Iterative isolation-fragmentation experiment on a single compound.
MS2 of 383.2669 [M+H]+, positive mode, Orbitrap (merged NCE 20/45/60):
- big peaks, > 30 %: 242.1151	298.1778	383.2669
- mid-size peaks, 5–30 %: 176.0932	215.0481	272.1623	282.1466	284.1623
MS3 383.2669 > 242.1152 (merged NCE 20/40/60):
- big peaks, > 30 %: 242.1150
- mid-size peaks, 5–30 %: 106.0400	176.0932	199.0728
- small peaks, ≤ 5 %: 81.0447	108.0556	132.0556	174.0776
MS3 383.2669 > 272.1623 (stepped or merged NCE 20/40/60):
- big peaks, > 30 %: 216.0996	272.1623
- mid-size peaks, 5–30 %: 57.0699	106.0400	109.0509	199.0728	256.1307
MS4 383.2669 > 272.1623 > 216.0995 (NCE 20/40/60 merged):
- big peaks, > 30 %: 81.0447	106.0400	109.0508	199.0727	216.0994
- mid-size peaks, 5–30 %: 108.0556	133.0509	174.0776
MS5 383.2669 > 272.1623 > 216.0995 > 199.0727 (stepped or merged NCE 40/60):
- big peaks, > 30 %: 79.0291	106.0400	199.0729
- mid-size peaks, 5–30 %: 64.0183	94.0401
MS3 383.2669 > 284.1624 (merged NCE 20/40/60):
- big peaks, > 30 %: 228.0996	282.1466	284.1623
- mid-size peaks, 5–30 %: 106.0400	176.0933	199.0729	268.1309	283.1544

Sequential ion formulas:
C20H31N8+ -(C9H19N)-> C11H12N7+
C20H31N8+ -(C7H13N)-> C13H18N7+ -(C4H8)-> C9H10N7+ -(H3N)-> C9H7N6+
C20H31N8+ -(C6H13N)-> C14H18N7+
Neutral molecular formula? C20H30N8. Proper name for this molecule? spastazoline. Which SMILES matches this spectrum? CC(C)C1CN(c2nc(Nc3cc(C(C)(C)C)[nH]n3)c3cc[nH]c3n2)CCN1.
